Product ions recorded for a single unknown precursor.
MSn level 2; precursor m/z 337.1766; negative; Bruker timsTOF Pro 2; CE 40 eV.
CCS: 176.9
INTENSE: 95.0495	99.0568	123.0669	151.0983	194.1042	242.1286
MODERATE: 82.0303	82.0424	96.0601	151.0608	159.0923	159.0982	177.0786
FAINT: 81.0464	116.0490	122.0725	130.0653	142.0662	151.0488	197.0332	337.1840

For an [M-H]- ion, the uncharged species has mass 337.1766 + 1.0073 = 338.1839 Da.
With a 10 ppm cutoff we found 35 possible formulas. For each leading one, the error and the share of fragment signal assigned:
C17H26N2O5 -0.9 ppm, 94%
C18H22N6O -4.8 ppm, 96%
C13H22N8O3 +7.1 ppm, 96%
C15H23FN6O2 -8.2 ppm, 96%
C18H22N6O and C13H22N8O3 explain the fragments about equally well. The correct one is C18H22N6O (-4.8 ppm, RDBE 11).
Observed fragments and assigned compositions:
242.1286 C14H16N3O-, loss of C4H5N3
194.1042 C8H12N5O-, loss of C10H9N
159.0923 C10H11N2-, loss of C8H10N4O
151.0983 C7H11N4-, loss of C11H10N2O
123.0669 C5H7N4-, loss of C13H14N2O
99.0568 C4H7N2O-, loss of C14H14N4
82.0303 C4H4NO-, loss of C14H17N5
The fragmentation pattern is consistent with Cc1nnc2n1CCN(CC(=O)NCCc1c[nH]c3ccccc13)C2, formula C18H22N6O.
